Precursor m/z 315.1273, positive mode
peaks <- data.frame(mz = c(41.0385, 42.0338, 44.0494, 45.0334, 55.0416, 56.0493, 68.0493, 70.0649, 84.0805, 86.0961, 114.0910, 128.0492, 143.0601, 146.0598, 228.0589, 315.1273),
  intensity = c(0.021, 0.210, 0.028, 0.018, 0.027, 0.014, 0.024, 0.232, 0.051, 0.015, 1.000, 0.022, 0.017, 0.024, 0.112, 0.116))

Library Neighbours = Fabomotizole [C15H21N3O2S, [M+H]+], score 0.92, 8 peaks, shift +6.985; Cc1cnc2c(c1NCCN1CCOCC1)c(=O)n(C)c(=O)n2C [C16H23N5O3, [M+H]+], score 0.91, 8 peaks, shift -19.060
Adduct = [M+H]+
Neutral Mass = 314.1201
Candidate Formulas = C12H23FO6S (+0.3 ppm), C16H18N4OS (-0.3 ppm), C13H16F2N4O3 (+3.1 ppm), C15H22O5S (+3.9 ppm), C14H25Cl2FO2 (-4.9 ppm); 23 CHNOPSFCl formulas within 5 ppm
Formula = C16H18N4OS
Fragments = 228.0589 C12H10N3S+; 114.0910 C6H12NO+; 84.0805 C5H10N+; 70.0649 C4H8N+; 42.0338 C2H4N+
Groups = tertiary amine, thioether, benzene ring, pyridine, morpholine
Smiles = C1CN(CCSc2nnc3ccc4ccccc4n23)CCO1
Instrument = Orbitrap ID-X, MSn scans merged into one pseudo-MS2
Collision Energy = NCE 20/30/40/60 merged
